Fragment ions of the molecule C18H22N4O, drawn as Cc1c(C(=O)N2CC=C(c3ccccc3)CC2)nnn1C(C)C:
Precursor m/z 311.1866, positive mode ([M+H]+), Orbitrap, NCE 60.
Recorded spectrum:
productMz: [128.062, 84.080, 42.034, 54.034, 115.054, 143.085, 91.054, 145.065, 155.060, 141.070, 55.054, 96.081, 65.038, 110.035]
abundance: [1.000, 0.539, 0.523, 0.185, 0.128, 0.101, 0.096, 0.089, 0.060, 0.048, 0.043, 0.036, 0.029, 0.029]
assignment: ["C10H8+", "C5H10N+", "C2H4N+", "C3H4N+", "C9H7+", "C11H11+", null, null, null, "C11H9+", "C4H7+", null, "C5H5+", "C4H4N3O+"]
